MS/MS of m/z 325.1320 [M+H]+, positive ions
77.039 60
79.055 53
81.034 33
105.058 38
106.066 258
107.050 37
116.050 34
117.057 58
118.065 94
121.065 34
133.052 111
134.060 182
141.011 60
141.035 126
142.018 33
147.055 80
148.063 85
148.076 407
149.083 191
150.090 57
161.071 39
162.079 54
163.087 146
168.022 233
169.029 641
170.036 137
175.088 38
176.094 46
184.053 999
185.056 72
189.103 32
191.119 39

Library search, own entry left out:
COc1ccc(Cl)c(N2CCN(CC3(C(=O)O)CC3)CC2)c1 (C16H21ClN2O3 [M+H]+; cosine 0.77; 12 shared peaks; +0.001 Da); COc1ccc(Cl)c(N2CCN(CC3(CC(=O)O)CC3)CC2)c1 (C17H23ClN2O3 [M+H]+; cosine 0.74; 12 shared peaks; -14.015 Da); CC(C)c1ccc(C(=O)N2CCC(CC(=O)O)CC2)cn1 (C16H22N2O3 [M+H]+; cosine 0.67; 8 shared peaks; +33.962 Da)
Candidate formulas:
C16H21ClN2O3 (+2.0 ppm), C8H19F3N4O6 (-2.9 ppm), C13H25ClN2O3S (-8.4 ppm); 49 CHNOPSFCl formulas within 10 ppm
Which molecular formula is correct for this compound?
C16H21ClN2O3
Informative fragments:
77.039 = phenyl
What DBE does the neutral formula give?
7
Output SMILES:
COc1ccc(Cl)c(N2CCN(CC3CC3C(=O)O)CC2)c1
Name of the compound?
rac-(1R,2R)-2-{[4-(2-chloro-5-methoxyphenyl)piperazin-1-yl]methyl}cyclopropane-1-carboxylic acid
Instrument:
Bruker timsTOF Pro 2
Energy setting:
60 eV
Collision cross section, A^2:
180.6
